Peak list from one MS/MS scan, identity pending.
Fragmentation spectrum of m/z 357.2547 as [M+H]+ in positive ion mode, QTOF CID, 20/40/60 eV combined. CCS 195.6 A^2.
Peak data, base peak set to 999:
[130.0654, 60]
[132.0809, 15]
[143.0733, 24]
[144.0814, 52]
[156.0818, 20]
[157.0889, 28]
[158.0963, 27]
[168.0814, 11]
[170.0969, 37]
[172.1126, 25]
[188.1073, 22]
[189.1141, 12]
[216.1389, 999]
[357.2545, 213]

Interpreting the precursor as [M+H]+ gives M = 357.2547 - 1.0073, i.e. 356.2474 Da.
We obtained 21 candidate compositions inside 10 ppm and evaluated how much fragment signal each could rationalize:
C13H34FN6O2P +2.6 ppm, 82%
C22H32N2O2 +2.9 ppm, 96%
C12H30F2N8O2 +4.1 ppm, 80%
Top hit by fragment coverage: C22H32N2O2 [+2.9 ppm, RDBE 8]
Going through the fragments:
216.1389 C14H18NO+, loss of C8H15NO
170.0969 C12H12N+, loss of C10H21NO2
144.0814 C10H10N+, loss of C12H23NO2
130.0654 C9H8N+, loss of C13H25NO2
Matched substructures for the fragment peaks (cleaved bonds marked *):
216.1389 *C(C)N1CC2(CCOCC2)c2ccccc21
Correct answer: CC1CCC(NC(=O)C(C)N2CC3(CCOCC3)c3ccccc32)CC1 with formula C22H32N2O2
